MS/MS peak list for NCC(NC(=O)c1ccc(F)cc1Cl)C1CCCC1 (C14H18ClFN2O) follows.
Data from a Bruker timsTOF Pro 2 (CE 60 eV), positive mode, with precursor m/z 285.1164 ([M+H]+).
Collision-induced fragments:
mz|Abundance|annotation
74.015|33|C6H2+
93.014|30|C6H2F+
94.022|21|C6H3F+
108.984|241|C6H2Cl+
120.025|31|C7H3FN+
128.991|1000|C6H3ClF+
148.032|24|
156.002|53|C7H4ClFN+
156.988|850|
